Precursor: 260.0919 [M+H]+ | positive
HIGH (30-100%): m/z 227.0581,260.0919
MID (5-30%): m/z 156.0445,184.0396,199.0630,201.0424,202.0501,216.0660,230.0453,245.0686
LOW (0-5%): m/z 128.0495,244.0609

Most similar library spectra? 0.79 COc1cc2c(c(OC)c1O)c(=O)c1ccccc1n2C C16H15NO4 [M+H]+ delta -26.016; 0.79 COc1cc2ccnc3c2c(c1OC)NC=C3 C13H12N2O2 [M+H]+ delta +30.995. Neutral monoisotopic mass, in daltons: 259.0845. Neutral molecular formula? C14H13NO4. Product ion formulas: 227.0581 C13H9NO3+; 199.0630 C12H9NO2+; 184.0396 C11H6NO2+. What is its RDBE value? 9. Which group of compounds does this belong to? Organoheterocyclic compounds > Quinolines and derivatives > Furanoquinolines. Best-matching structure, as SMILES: COc1ccc2c(OC)c3ccoc3nc2c1OC. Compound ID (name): Skimmianine. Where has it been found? Ruta graveolens, Haplophyllum acutifolium and others. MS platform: Orbitrap ID-X. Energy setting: stepped or merged NCE 20/45/60.
